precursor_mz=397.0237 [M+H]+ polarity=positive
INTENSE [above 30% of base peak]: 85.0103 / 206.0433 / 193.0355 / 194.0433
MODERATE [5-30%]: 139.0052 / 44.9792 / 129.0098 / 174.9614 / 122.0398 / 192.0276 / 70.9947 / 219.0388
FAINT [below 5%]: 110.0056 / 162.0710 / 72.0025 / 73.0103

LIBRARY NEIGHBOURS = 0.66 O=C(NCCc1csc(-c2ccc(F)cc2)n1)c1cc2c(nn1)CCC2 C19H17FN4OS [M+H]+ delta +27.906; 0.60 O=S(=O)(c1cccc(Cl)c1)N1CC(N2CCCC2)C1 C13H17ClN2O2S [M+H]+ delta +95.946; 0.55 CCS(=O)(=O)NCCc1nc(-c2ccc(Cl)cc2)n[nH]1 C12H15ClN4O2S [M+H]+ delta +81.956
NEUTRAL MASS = 396.0169
CANDIDATE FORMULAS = C13H4F4N8OS (-0.2 ppm), C17H14ClFN2O2S2 (-1.3 ppm), C18H9F4O4P (-2.6 ppm), C12H14ClF4O6P (+2.9 ppm), C8H13F5O10S (+3.7 ppm); 124 CHNOPSFCl formulas within 5 ppm
FORMULA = C17H14ClFN2O2S2
FRAGMENTS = 219.0388 C11H8FN2S+; 206.0433 C11H9FNS+; 194.0433 C10H9FNS+; 192.0276 C10H7FNS+; 174.9614 C6H4ClO2S+
SMILES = O=S(=O)(NCCc1csc(-c2ccc(F)cc2)n1)c1cccc(Cl)c1
INSTRUMENT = Orbitrap ID-X
COLLISION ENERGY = NCE 60
